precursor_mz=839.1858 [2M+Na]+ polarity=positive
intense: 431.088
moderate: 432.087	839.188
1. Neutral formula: C21H17ClN4O3
2. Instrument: Bruker timsTOF Pro 2
3. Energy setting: 20 eV
4. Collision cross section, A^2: 269.4
